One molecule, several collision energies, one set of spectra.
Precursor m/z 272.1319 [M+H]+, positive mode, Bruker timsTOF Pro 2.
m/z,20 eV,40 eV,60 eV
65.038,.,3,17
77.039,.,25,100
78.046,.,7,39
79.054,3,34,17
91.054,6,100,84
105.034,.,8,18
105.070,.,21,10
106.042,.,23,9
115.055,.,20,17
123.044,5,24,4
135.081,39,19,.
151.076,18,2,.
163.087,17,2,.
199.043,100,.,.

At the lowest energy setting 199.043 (C9H11O3S+) is the base peak; at the highest, 77.039 (C6H5+) is.
Formula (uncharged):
C13H21NO3S
Structure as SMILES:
CCOc1ccc(S(=O)(=O)NCC(C)C)cc1C
Structure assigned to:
4-ethoxy-3-methyl-N-(2-methylpropyl)benzene-1-sulfonamide
